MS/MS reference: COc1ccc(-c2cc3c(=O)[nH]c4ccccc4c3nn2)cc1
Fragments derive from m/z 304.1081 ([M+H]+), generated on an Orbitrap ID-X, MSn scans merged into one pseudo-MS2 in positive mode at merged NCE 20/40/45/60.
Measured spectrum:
#mz	norm. int.	assignment
204.0807	31
261.0894	69
289.0845	35	C17H11N3O2+
304.1078	100	C18H14N3O2+
